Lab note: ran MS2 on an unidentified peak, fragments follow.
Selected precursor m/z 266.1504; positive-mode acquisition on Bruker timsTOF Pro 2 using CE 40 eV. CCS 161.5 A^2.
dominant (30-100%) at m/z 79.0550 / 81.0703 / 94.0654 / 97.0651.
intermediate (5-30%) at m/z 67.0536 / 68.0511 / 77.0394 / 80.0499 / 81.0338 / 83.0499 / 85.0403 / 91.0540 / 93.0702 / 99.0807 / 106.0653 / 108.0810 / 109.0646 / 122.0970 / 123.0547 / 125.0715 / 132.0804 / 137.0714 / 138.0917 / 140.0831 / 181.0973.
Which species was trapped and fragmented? [M+H]+
Best-fit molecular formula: C13H19N3O3
Structural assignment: O=C(Cc1noc(C2CCCOCC2)n1)NC1CC1
Annotated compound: N-cyclopropyl-2-[5-(oxepan-4-yl)-1,2,4-oxadiazol-3-yl]acetamide
